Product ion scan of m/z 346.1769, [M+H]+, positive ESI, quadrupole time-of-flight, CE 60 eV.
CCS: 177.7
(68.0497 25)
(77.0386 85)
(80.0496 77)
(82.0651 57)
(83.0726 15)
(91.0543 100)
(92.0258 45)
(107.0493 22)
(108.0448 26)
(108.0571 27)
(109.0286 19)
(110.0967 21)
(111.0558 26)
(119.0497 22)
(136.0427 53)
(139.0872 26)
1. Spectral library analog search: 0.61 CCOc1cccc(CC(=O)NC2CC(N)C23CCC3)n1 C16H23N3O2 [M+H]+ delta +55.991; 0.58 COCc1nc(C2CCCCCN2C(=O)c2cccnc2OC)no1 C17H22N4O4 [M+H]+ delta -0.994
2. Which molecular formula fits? C18H23N3O4
3. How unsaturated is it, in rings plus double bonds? 9
4. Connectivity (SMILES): COc1ccc(OC(C)C(=O)N2CCCC(c3nc(C)no3)C2)cc1
